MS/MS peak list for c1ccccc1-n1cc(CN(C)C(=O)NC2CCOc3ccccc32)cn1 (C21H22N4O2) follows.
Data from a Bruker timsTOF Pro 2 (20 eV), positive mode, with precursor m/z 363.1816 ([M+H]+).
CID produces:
#Mass,height,label
87.0554,6,C3H7N2O+
105.0701,4,C8H9+
133.0654,100,C9H9O+
145.0766,56,C9H9N2+
157.0766,11,C10H9N2+
188.1188,3,C11H14N3+
231.1244,15,C12H15N4O+
363.1820,71,C21H23N4O2+
